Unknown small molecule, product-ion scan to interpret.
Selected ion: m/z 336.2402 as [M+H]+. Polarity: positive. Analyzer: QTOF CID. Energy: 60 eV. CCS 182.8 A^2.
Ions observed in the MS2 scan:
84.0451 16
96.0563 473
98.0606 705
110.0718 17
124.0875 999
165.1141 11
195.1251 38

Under [M+H]+, neutral M equals 336.2402 - 1.0073 = 335.2329 Da.
For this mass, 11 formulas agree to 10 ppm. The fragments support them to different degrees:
C14H30FN5O3 -1.0 ppm, 99%
C17H29N5O2 +2.4 ppm, 100%
C15H28F3N5 +9.7 ppm, 99%
Spectrum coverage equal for C17H29N5O2 and C15H28F3N5. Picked C17H29N5O2, +2.4 ppm, RDBE 6.
Given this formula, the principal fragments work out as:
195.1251 C9H15N4O+, loss of C8H15NO
124.0875 C6H10N3+, loss of C11H20N2O2
98.0606 C5H8NO+, loss of C12H22N4O
96.0563 C4H6N3+, loss of C13H24N2O2
Q: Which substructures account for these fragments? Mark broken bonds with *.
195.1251 *CN1CCOC(c2nncn2CC)C1
124.0875 *CC(*)c1nncn1CC
98.0606 *CN1CCOC(*)C1
96.0563 *c1nncn1CC
So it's CCn1cnnc1C1CN(CC(=O)N(C)C2CCCCC2)CCO1, which fits C17H29N5O2.
